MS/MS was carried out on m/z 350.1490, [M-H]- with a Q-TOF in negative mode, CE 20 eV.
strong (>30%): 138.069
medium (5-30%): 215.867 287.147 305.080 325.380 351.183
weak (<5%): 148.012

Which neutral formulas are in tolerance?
C18H20F3N3O (+1.2 ppm), C12H25N5O5S (-3.9 ppm), C10H19F2N9O3 (-4.6 ppm), C15H24F3N3OS (-8.4 ppm); 53 CHNOPSFCl formulas within 10 ppm
What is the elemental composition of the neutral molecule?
C18H20F3N3O
Can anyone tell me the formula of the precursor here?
C18H19F3N3O-
What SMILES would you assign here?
Cc1[nH]nc(C(=O)NC2CCCC2c2ccc(C(F)(F)F)cc2)c1C
